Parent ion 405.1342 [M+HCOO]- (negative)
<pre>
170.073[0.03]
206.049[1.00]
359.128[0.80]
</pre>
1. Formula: C18H21ClN4O2
2. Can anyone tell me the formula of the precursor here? C19H22ClN4O4-
3. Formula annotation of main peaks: 359.128 C18H20ClN4O2-, 206.049 C10H9ClN3-, 170.073 C10H8N3-
4. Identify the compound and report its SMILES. Cc1cc(NC(=O)NC23CC2COC3(C)C)nn1-c1cccc(Cl)c1
5. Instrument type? Bruker timsTOF Pro 2
6. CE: stepped 20/40/60 eV
7. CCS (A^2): 207.3
